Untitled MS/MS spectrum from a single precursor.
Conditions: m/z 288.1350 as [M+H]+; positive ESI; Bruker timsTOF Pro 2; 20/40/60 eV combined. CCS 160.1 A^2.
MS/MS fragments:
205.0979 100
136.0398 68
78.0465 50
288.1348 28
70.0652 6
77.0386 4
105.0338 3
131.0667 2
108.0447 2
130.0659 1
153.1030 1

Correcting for [M+H]+, the parent compound comes out at 288.1350 - 1.0073 = 287.1277 Da.
The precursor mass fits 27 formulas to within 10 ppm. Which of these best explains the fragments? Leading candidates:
C8H17N9OS +0.2 ppm, 99%
C15H17N3O3 +2.5 ppm, 99%
C9H18N7O2P +6.1 ppm, 99%
C8H14FN9O2 +7.9 ppm, 100%
Candidate C15H17N3O3 preferred (+2.5 ppm, RDBE 9); candidates such as C8H14FN9O2 achieve the same coverage only with more heteroatom kinds.
Working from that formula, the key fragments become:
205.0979 C11H13N2O2+, loss of C4H5NO
136.0398 C7H6NO2+, loss of C8H12N2O
78.0465 C6H6+, loss of C9H12N3O3
77.0386 C6H5+, loss of C9H13N3O3; phenyl
70.0652 C4H8N+, loss of C11H10N2O3; pyrrolinium (proline/pyrrolidine immonium)
Fragmentation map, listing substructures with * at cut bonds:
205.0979 *C1CCCN1Cc1ccccc1[N+](=O)[O-]
136.0398 *Cc1ccccc1[N+](=O)[O-]
78.0465 *c1ccccc1*
77.0386 *c1ccccc1*
Solution: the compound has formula C15H17N3O3 and SMILES Cc1cc(C2CCCN2Cc2ccccc2[N+](=O)[O-])no1.
